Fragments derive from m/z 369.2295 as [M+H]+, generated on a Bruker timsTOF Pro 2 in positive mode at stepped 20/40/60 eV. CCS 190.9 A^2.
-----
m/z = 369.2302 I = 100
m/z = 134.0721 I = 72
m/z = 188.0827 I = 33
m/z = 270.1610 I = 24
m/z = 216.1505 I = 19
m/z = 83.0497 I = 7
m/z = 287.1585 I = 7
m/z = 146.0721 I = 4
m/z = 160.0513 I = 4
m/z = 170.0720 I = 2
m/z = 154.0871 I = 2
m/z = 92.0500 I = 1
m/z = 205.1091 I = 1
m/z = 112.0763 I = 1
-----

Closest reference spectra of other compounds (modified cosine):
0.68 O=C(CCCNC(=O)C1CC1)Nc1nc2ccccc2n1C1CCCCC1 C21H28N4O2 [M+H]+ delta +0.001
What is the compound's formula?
C21H28N4O2
Predicted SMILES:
CC1CC1C(=O)NCCC(=O)Nc1nc2ccccc2n1C1CCCCC1
